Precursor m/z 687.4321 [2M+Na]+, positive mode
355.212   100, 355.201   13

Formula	C18H28N4O2
Precursor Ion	C36H56N8NaO4+
Instrument	Bruker timsTOF Pro 2
Collision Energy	60 eV
Ccs	264.9
